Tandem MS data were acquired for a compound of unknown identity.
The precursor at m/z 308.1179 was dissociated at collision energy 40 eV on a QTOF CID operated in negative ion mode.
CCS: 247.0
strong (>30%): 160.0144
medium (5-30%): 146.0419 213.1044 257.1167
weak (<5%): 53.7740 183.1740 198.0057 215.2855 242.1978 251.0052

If [M+Cl]- is correct, the neutral compound is 308.1179 - 34.9694 = 273.1485 Da.
Elemental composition C15H19N3O2 (+2.8 ppm, RDBE 8), picked from 13 formulas within 10 ppm.
How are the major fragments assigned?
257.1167 C14H15N3O2-, loss of CH4Cl
160.0144 C7H2N3O2-, loss of C8H17Cl
Pieces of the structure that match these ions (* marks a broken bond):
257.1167 *c1noc2ncc(NC(=O)CCC3CCCC3)cc12
160.0144 *C(=O)Nc1cnc2onc(*)c2c1
Structure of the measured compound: 3-cyclopentyl-N-{3-methyl-[1,2]oxazolo[5,4-b]pyridin-5-yl}propanamide, C15H19N3O2, Cc1noc2ncc(NC(=O)CCC3CCCC3)cc12.
